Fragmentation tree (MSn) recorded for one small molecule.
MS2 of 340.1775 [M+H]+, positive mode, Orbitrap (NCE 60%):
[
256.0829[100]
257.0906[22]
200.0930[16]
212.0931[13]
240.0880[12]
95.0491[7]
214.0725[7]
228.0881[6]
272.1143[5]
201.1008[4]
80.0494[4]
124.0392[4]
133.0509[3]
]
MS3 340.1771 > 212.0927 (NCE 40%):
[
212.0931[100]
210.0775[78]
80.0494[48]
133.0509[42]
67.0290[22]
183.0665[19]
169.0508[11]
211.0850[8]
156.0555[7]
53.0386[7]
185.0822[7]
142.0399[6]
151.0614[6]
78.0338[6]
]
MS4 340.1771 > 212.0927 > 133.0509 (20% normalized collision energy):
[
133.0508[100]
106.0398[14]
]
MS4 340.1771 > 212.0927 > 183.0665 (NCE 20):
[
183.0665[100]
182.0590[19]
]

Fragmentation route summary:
C18H22N5O2+ -(C7H12O2)-> C11H10N5+ -(C5H5N)-> C6H5N4+
C18H22N5O2+ -(C7H12O2)-> C11H10N5+ -(CH3N)-> C10H7N4+
FORMULA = C18H21N5O2
SMILES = COc1ccc(Nc2ncnc3c2ncn3C)cc1OC1CCCC1
